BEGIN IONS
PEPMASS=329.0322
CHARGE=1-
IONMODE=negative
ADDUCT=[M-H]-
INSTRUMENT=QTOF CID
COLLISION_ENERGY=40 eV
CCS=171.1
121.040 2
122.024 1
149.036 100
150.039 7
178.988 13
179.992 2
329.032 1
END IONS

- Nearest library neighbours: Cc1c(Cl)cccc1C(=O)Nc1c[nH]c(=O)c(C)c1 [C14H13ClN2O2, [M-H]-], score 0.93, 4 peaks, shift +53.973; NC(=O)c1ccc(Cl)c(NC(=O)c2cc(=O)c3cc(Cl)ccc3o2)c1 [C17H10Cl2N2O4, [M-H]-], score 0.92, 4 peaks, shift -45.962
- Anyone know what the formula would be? C14H10ClF3N2O2
- Peak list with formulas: 178.988 C7H3ClF3-, 149.036 C7H5N2O2-
- Any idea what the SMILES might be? c1[nH]c(=O)c(C)cc1NC(=O)c1cc(Cl)cc(C(F)(F)F)c1
- What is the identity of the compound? 3-chloro-N-(5-methyl-6-oxo-1,6-dihydropyridin-3-yl)-5-(trifluoromethyl)benzamide
